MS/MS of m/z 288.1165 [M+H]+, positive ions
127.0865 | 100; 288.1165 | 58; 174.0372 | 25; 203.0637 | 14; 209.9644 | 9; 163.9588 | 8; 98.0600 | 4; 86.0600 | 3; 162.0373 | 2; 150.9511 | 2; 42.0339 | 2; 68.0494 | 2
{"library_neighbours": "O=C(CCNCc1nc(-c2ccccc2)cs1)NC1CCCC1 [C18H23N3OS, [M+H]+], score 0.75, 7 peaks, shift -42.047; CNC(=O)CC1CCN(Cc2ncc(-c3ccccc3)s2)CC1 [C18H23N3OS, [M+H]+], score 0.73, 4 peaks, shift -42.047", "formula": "C15H17N3OS", "fragments": "203.0637 C11H11N2S+, 174.0372 C10H8NS+, 127.0865 C6H11N2O+", "groups": "amide; tertiary amine; benzene ring; thiazole", "smiles": "C1C(C(=O)NC)CN1Cc1nc(-c2ccccc2)cs1", "instrument": "Orbitrap ID-X", "collision_energy": "20% (normalized)"}
